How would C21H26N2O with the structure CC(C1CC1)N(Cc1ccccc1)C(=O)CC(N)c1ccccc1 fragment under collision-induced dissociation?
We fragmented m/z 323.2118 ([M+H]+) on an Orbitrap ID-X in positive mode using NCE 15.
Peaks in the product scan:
strong (>30%): 69.0698 [C5H9+] 174.1278 [C12H16N+] 202.1226 [C13H16NO+]
medium (5-30%): 91.0542 [C7H7+] 106.0650 [C7H8N+] 218.1541 [C14H20NO+] 238.1228 [C16H16NO+] 323.2115 [C21H27N2O+]
